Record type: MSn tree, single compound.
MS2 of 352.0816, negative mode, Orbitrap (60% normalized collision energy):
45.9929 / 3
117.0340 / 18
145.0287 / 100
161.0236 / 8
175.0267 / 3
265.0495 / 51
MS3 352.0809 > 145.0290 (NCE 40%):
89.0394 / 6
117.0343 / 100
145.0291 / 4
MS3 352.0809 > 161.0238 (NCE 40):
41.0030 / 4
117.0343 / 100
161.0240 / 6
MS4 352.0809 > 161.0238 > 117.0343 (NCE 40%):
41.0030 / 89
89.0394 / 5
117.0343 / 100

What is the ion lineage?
C19H14NO6- -(C10H9NO4)-> C9H5O2-
C19H14NO6- -(C10H9NO3)-> C9H5O3- -(CO2)-> C8H5O-
1. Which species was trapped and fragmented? [M-H]-
2. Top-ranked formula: C19H15NO6
3. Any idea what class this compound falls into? Phenylpropanoids and polyketides > Coumarins and derivatives > Hydroxycoumarins
4. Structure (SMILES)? CC(=O)CC(c1ccc([N+](=O)[O-])cc1)c1c(O)c2ccccc2oc1=O
5. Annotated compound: Acenocoumarol
